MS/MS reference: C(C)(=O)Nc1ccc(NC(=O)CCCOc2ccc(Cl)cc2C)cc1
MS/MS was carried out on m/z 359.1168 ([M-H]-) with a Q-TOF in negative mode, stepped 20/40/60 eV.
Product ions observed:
141.0113  810 [C7H6ClO-]
148.0636  25 [C8H8N2O-]
149.0707  20 [C8H9N2O-]
175.0489  20 [C9H7N2O2-]
175.0529  33
175.0876  102 [C10H11N2O-]
217.0977  190 [C12H13N2O2-]
359.1166  999 [C19H20ClN2O3-]
CCS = 187.7
